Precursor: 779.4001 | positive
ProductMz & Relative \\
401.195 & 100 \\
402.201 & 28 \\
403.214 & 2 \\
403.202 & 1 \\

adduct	[2M+Na]+
formula	C22H26N4O2
fragments	401.195 C22H26N4NaO2+
instrument	Bruker timsTOF Pro 2
collision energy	40 eV
ccs	268.9
